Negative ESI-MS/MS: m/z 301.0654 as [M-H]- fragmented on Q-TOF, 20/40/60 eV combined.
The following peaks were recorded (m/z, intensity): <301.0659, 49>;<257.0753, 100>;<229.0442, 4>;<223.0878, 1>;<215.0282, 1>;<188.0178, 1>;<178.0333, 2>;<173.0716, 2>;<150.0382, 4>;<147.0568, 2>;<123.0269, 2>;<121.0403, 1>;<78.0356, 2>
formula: C15H14N2O3S
smiles: O=C(O)c1ccc(C(=O)N2CCCC2c2ccsc2)cn1
name: 5-[2-(thiophen-3-yl)pyrrolidine-1-carbonyl]pyridine-2-carboxylic acid
